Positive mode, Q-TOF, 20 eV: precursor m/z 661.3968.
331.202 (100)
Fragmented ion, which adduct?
[2M+H]+
Suggest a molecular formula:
C19H26N2O3
